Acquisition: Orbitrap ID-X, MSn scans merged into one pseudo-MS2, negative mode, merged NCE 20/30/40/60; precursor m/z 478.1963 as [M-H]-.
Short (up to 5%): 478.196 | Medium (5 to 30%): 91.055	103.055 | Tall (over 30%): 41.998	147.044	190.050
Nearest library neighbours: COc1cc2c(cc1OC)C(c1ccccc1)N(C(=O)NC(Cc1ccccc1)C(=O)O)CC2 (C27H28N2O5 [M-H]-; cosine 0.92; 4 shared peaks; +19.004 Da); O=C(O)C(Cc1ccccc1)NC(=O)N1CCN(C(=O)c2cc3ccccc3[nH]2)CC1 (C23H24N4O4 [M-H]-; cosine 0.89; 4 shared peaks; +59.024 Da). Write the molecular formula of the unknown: C27H27F2N3O3. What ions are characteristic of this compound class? 41.998 = cyanate. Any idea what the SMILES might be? O=C(O)C(Cc1ccccc1)NC(=O)N1CCN(C(c2ccc(F)cc2)c2ccc(F)cc2)CC1.
